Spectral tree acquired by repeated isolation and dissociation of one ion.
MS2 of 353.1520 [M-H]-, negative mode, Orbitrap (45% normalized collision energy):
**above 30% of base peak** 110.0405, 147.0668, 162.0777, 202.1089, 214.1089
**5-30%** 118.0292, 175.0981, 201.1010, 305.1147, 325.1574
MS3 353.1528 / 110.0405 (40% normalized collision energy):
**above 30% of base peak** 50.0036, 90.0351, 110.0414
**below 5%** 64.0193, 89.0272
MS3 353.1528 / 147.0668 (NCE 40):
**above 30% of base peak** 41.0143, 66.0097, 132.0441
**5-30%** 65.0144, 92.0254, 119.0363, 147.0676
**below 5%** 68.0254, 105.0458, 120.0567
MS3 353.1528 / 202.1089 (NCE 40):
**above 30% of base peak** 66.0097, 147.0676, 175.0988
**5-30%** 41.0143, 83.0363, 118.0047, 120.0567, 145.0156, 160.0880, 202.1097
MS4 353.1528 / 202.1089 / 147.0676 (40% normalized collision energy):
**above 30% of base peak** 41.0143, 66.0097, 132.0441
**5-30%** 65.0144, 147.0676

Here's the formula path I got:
C18H18FN6O-, minus C12H13N5O gives C6H5FN-
C18H18FN6O-, minus C11H11FN2O gives C7H7N4-
C18H18FN6O-, minus C8H6FNO gives C10H12N5-, minus C3H5N gives C7H7N4-
formula: C18H19FN6O
smiles: CCc1cc(NC2CCCN(c3ccccc3F)C2=O)n2ncnc2n1
